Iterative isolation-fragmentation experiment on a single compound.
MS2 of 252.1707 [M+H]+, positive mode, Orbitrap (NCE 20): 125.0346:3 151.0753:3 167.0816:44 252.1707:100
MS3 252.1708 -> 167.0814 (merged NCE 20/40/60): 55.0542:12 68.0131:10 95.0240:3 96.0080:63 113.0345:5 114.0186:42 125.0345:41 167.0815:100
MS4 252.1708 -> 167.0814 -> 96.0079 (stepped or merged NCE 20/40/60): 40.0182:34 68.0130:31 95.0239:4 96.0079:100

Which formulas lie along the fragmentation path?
C13H22N3O2+ -(C5H11N)-> C8H11N2O2+ -(C4H9N)-> C4H2NO2+
Formula: C13H21N3O2
Smiles: CC(CNC(=O)c1cocn1)CN1CCCCC1
